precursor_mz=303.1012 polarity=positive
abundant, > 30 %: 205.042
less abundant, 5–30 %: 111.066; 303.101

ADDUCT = [M+H]+
CANDIDATE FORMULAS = C18H16F2S (-0.5 ppm), C15H15ClN4O (+1.6 ppm), C15H17F3OS (-4.3 ppm), C9H16F2N2O7 (+4.5 ppm); 28 CHNOPSFCl formulas within 5 ppm
FORMULA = C15H15ClN4O
PRECURSOR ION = C15H16ClN4O+
FRAGMENTS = 205.042 C12H10ClO+, 111.066 C4H7N4+
SMILES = Cc1nc(NCc2ccc(-c3cccc(Cl)c3C)o2)n[nH]1
INSTRUMENT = Orbitrap ID-X
COLLISION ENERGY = NCE 15%
